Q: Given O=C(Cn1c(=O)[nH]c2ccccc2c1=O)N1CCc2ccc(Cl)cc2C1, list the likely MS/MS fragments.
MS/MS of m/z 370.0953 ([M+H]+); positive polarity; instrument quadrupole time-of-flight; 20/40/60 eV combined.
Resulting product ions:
+++ (>30%): 146.024, 168.058, 175.051, 203.046. ++ (5-30%): 90.034, 370.096.
CCS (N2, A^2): 185.4
